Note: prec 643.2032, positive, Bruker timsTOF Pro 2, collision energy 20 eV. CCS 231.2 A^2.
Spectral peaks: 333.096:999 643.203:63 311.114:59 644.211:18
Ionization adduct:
[2M+Na]+
Anyone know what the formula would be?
C16H14N4O3
What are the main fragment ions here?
333.096 C16H14N4NaO3+
